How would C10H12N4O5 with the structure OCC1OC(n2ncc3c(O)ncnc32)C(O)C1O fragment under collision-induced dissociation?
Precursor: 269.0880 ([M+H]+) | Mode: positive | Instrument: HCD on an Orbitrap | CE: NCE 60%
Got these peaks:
SMALL PEAKS (0-5%): 55.018 57.033 120.019
MID-SIZE PEAKS (5-30%): 54.034 94.040 110.034
BIG PEAKS (30-100%): 137.045
